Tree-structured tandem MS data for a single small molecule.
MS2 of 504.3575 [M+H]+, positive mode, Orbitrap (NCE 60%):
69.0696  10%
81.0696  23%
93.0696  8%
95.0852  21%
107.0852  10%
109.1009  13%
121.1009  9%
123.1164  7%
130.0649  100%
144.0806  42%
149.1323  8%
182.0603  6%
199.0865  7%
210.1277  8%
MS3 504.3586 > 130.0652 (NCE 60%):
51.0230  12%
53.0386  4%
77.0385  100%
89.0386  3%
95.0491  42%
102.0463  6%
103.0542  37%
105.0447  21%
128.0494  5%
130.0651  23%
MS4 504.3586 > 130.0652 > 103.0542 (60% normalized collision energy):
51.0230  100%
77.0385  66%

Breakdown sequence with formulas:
C32H46N3O2+ -(C23H38N2O2)-> C9H8N+ -(CHN)-> C8H7+
Question: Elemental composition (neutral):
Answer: C32H45N3O2
Question: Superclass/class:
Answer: Organoheterocyclic compounds > Indoles and derivatives > Pyrroloindoles
Question: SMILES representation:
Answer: c12ccccc1N1C3N4C(=O)C(CC(C)C)NC(=O)C4CC23CC2C3(C)CCCC(C)(C)C3CCC21C
